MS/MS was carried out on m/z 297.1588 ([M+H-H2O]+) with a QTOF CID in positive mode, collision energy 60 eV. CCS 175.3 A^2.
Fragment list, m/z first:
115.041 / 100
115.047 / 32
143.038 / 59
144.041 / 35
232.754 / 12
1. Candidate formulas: C18H22N2O3 (-3.0 ppm), C9H24FN6O3P (-3.4 ppm), C17H27ClO3 (-8.9 ppm); 34 CHNOPSFCl formulas within 10 ppm
2. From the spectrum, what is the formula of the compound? C18H22N2O3
3. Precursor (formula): C18H21N2O2+
4. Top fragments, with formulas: 143.038 C9H5NO+, 115.041 C8H5N+
5. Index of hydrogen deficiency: 9
6. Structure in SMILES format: COc1nc(C(=O)N(CC(C)(C)O)C2CC2)cc2ccccc12
7. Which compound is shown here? N-cyclopropyl-N-(2-hydroxy-2-methylpropyl)-1-methoxyisoquinoline-3-carboxamide
